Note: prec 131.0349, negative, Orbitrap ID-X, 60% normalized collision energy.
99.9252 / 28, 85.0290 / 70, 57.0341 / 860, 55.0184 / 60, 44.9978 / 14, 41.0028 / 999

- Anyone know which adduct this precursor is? [M-H]-
- Provide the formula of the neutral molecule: C5H8O4
- Interpreted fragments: 85.0290 C4H5O2-, 57.0341 C3H5O-, 55.0184 C3H3O-, 41.0028 C2HO-
- What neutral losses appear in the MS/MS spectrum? CH2O2 (formic acid (or H2O + CO)) to 85.0290
- Contained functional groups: carboxylic acid, alcohol
- Connectivity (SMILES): O=C(O)C1(O)CCOC1
- Identified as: 3-hydroxyoxolane-3-carboxylic acid
